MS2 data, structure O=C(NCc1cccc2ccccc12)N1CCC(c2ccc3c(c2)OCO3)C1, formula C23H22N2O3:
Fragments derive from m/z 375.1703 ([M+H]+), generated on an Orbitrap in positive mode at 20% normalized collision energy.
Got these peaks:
[141.070, 250], [149.023, 135], [192.102, 249], [218.081, 999], [247.108, 66], [375.170, 459]
